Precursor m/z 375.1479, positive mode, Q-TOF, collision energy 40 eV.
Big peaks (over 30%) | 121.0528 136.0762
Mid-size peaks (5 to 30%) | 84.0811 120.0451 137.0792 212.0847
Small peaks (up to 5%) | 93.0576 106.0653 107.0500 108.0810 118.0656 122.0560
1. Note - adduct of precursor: [M+H]+
2. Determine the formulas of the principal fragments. 212.0847 C11H15ClNO+, 136.0762 C8H10NO+, 120.0451 C7H6NO+
3. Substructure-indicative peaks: 84.0811 = tetrahydropyridinium (piperidine type)
4. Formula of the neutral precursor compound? C20H23ClN2O3
5. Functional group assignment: amide; methoxy; aniline nitrogen; benzene ring; piperidine; aryl chloride
6. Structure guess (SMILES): COc1ccccc1NCC(=O)N1CCC(Oc2ccccc2Cl)CC1
